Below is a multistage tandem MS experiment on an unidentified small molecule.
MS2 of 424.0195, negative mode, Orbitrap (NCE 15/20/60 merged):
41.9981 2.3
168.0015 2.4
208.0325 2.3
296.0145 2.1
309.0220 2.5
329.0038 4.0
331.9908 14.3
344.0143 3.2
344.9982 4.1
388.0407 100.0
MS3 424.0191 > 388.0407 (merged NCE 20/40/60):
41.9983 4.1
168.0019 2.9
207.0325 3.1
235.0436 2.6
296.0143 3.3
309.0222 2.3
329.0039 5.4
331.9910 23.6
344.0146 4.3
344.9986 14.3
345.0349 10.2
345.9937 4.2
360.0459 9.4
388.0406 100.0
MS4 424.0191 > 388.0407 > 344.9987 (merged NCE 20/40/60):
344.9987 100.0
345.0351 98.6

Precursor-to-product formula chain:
C19H14Cl3FN3O- -(ClH)-> C19H13Cl2FN3O- -(C2H5N)-> C17H8Cl2FN2O-
1. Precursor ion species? [M+Cl]-
2. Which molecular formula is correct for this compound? C19H14Cl2FN3O
3. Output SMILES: CC1Cc2c([nH]c3cc(Cl)c(F)cc23)C2(N1)C(=O)Nc1ccc(Cl)cc12
4. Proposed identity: Cipargamin
